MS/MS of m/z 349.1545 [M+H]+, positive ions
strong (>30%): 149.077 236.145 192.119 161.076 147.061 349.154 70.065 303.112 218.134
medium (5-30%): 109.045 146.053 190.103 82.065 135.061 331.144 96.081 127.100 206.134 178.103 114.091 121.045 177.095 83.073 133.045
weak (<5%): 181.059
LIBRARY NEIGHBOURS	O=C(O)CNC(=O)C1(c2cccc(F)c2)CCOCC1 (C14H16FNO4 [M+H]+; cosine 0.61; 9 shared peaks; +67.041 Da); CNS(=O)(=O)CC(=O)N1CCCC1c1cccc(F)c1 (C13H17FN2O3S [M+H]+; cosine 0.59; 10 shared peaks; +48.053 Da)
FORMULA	C16H20F4N2O2
SMILES	O=C(NC1CN(CCCO)CCC1c1ccc(F)cc1)C(F)(F)F
INSTRUMENT	Bruker timsTOF Pro 2
COLLISION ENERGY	40 eV
CCS	178.2
